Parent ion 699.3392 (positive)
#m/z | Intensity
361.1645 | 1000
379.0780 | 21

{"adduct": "[2M+Na]+", "formula": "C19H22N4O2", "precursor_ion": "C38H44N8NaO4+", "instrument": "Bruker timsTOF Pro 2", "collision_energy": "40 eV", "ccs": "249.5"}
